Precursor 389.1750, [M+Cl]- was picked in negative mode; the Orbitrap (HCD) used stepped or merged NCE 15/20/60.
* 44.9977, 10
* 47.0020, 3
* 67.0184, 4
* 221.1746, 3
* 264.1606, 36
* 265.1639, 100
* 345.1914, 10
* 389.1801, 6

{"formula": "C20H26N4O2", "groups": "amide; methoxy; benzene ring; piperidine", "smiles": "c1ccnnc1N1CCCC(NC(=O)C(CC)c2ccc(OC)cc2)C1"}
